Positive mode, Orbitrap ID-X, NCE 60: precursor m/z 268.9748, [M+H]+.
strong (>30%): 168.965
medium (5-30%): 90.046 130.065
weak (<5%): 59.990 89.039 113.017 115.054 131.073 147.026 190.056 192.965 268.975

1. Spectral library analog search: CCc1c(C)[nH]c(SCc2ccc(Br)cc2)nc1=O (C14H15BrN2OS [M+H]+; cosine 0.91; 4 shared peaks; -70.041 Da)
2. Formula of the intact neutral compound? C10H9BrN2S
3. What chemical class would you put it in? Thiazoles
4. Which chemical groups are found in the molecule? benzene ring; thiazole; aryl bromide
5. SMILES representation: Nc1ncc(Cc2ccc(Br)cc2)s1
